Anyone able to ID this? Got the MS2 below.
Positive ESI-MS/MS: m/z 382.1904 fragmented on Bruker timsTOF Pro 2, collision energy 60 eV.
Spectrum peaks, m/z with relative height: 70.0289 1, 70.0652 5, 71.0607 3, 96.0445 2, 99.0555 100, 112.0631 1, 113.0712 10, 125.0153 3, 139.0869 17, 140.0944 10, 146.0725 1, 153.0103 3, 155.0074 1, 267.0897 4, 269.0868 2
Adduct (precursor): [M+H]+. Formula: C19H28ClN3O3. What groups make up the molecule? tertiary amine; urea; benzene ring; morpholine; pyrrolidine; aryl chloride. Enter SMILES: CC1(C)COCCN1CCNC(=O)N1CCC(Oc2ccccc2Cl)C1.
